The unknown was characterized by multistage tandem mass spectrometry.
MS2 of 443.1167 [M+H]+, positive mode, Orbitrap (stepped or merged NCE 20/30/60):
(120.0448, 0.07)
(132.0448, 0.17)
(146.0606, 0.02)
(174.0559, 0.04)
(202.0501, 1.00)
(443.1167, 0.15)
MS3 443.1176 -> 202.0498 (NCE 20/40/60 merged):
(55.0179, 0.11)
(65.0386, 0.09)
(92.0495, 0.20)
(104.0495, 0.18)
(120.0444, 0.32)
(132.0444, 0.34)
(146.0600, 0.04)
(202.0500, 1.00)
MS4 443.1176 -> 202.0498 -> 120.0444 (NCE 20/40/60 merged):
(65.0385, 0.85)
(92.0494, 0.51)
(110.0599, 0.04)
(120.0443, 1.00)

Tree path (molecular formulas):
C24H19N4O3S+ -(C13H11N3S)-> C11H8NO3+ -(C4H2O2)-> C7H6NO+
1. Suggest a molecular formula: C24H18N4O3S
2. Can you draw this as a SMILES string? O=C(c1ccc(N2C(=O)CCC2=O)cc1)N(Cc1ccccn1)c1nc2ccccc2s1
